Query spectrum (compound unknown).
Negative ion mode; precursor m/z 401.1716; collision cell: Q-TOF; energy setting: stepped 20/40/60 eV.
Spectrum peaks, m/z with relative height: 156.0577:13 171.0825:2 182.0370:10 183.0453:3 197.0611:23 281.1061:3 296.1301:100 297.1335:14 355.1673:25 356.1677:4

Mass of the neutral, [M+HCOO]- basis: 401.1716 - 44.9982 = 356.1734 Da
60 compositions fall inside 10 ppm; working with C20H24N2O4 (-0.6 ppm; RDBE 10).
Diagnostic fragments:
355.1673 C20H23N2O4-, loss of formic acid from the adduct (CH2O2)
296.1301 C18H18NO3-, loss of C3H7NO3
197.0611 C13H9O2-, loss of C8H16N2O4
183.0453 C12H7O2-, loss of C9H18N2O4
182.0370 C12H6O2-, loss of C9H19N2O4
156.0577 C11H8O-, loss of C10H17N2O5
Final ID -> COc1ccc2cccc(CC(=O)N3CCCC(O)(CC(N)=O)C3)c2c1 | C20H24N2O4
